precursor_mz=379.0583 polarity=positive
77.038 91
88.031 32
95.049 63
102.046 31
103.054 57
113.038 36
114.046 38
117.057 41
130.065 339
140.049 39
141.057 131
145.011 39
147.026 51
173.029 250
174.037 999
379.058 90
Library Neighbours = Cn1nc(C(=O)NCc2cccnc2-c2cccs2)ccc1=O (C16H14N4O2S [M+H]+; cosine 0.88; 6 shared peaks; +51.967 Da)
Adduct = [M+H]+
Candidate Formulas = C17H15FN2O3S2 (+0.6 ppm), C10H16ClF5O7 (+1.5 ppm), C14H19ClF4OS2 (+2.2 ppm), C13H19F4O2PS2 (+2.7 ppm), C13H16Cl2N4O5 (+3.3 ppm); 99 CHNOPSFCl formulas within 5 ppm
Formula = C17H15FN2O3S2
Diagnostic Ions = 77.038 = phenyl
Smiles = c1(OC)ccc(F)cc1S(=O)(=O)NCc1cccnc1-c1ccsc1
Instrument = Orbitrap ID-X, MSn scans merged into one pseudo-MS2
Collision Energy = stepped or merged NCE 20/30/40/60
